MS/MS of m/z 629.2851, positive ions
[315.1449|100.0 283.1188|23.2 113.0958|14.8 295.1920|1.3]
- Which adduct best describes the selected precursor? [2M+H]+
- Enter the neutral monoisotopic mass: 314.1379
- Neutral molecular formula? C16H18N4O3
- Top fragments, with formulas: 315.1449 C16H19N4O3+; 283.1188 C15H15N4O2+; 113.0958 C7H13O+
- Predicted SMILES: COC1(c2noc(-c3cccc4[nH]c(=O)[nH]c34)n2)CCCCC1
- Which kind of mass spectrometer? Bruker timsTOF Pro 2
- Collision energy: 20 eV
- Collision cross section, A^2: 250.0
